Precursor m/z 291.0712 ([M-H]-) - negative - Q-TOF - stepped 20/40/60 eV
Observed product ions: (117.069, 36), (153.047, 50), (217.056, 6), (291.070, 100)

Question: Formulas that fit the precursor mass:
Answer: C15H14ClFN2O (+2.1 ppm), C8H16N6O2S2 (+2.9 ppm), C7H12F4N4O4 (-3.4 ppm), C14H19Cl2FO (-4.2 ppm), C9H17N4O3PS (+8.8 ppm); 46 CHNOPSFCl formulas within 10 ppm
Question: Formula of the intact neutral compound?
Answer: C15H14ClFN2O
Question: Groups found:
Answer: amide; benzene ring; pyridine; aryl fluoride; aryl chloride
Question: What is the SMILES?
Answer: CC(C)(C(=O)Nc1ccncc1F)c1ccc(Cl)cc1
